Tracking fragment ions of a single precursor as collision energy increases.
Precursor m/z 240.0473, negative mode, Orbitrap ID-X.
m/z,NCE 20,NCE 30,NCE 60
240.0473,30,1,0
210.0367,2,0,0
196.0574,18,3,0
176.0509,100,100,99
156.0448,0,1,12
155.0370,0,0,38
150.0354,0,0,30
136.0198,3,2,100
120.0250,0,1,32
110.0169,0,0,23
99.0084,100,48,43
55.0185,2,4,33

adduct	[M-H]-
formula	C11H9F2NO3
smiles	O=C(O)C1CC(=O)N(c2c(F)cccc2F)C1
